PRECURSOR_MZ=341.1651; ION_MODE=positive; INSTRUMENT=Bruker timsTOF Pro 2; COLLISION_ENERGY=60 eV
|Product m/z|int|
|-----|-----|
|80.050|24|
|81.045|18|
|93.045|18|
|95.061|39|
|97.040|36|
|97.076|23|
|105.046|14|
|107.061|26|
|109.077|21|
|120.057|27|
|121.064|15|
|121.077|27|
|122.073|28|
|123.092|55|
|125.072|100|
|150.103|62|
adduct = [M+H]+
formula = C15H24N4O3S
smiles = CCn1cc(C2CN(S(=O)(=O)CCC(C)(C)C#N)CCO2)cn1
